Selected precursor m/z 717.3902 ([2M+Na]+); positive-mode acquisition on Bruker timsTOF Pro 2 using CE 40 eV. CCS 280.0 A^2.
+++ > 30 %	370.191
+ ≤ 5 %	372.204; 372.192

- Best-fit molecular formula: C19H26FN3O2
